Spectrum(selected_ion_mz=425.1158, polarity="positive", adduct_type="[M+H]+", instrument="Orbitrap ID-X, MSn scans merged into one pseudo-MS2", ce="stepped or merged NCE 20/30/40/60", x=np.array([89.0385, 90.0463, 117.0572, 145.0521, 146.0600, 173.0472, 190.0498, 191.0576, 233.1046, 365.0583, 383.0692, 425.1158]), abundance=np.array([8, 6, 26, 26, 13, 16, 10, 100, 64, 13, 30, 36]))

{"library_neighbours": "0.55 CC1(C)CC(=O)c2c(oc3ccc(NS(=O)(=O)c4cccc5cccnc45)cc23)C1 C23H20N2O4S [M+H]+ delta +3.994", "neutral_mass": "424.1093", "formula": "C22H20N2O5S", "fragments": "383.0692 C19H15N2O5S+, 233.1046 C13H15NO3+, 191.0576 C10H9NO3+, 145.0521 C9H7NO+, 117.0572 C8H7N+", "smiles": "Cc1oc2ccc(NS(=O)(=O)c3cccc4cccnc34)cc2c1C(=O)OC(C)C"}
